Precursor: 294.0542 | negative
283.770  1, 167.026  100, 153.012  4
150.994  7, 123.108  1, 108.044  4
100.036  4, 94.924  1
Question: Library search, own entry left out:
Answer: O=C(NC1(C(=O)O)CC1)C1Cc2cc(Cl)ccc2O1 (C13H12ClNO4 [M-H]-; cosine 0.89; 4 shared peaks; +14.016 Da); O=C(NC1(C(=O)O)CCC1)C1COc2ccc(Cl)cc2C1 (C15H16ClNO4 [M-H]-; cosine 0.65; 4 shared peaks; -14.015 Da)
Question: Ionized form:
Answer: [M-H]-
Question: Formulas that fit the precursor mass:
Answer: C14H14ClNO4 (+1.2 ppm), C10H7F2N7O2 (-4.9 ppm), C7H8F3N7O3 (-8.8 ppm); 50 CHNOPSFCl formulas within 10 ppm
Question: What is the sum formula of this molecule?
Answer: C14H14ClNO4
Question: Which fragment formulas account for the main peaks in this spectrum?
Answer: 167.026 C9H8ClO-, 153.012 C8H6ClO-, 150.994 C8H4ClO-, 108.044 C6H6NO-
Question: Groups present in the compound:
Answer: carboxylic acid; amide; benzene ring; aryl chloride
Question: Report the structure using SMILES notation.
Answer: O=C(NC1(C(=O)O)CC1)C1COc2ccc(Cl)cc2C1
Question: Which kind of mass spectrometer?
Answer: Bruker timsTOF Pro 2
Question: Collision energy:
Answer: 60 eV
Question: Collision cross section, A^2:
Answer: 172.5
